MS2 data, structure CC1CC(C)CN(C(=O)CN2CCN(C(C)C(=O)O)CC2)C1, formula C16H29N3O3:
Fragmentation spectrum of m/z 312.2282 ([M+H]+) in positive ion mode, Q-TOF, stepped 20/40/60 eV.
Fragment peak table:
**+++, above 30% of base peak** 98.0848; 171.1135; 312.2291
**++, 5-30%** 83.0617; 266.2233
**+, below 5%** 84.0822; 97.0773; 125.1084; 127.1239
Collision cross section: 181.3
